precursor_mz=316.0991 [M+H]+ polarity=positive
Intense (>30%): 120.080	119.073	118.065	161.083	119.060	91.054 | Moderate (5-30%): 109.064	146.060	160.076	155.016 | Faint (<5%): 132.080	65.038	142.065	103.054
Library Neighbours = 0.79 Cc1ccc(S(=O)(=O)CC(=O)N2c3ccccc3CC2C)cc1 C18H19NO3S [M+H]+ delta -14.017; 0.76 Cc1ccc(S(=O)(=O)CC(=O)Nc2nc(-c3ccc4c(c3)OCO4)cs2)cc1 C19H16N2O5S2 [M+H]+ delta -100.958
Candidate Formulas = C9H16ClF2N5O3 (+2.7 ppm), C17H17NO3S (-3.5 ppm), C14H19Cl2N3O (+4.1 ppm), C15H11F2N5O (-4.3 ppm), C9H19ClFN5O2S (-4.4 ppm); 26 CHNOPSFCl formulas within 5 ppm
Formula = C17H17NO3S
Fragments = 161.083 C10H11NO+; 120.080 C8H10N+; 119.073 C8H9N+; 118.065 C8H8N+; 91.054 C7H7+
Diagnostic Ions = 91.054 = benzyl/tropylium
Rdbe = 10
Smiles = Cc1ccc(S(=O)(=O)CC(=O)N2CCc3ccccc32)cc1
Instrument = Orbitrap ID-X
Collision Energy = 60% (normalized)
